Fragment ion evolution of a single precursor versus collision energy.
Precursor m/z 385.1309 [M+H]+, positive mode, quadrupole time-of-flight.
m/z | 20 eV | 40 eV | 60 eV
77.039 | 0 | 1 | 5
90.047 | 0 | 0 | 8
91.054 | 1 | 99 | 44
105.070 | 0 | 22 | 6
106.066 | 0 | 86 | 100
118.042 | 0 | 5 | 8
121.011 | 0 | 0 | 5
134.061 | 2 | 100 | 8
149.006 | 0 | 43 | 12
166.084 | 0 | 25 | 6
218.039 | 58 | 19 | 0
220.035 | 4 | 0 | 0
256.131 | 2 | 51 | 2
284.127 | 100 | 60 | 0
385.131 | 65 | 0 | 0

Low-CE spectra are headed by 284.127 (C15H17F3NO+); high-CE spectra are headed by 106.066 (C7H8N+).
FORMULA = C17H19F3N4OS
SMILES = C(F)(F)(F)C1CCCC(NC(=O)c2ccc(CSc3nnc[nH]3)cc2)C1
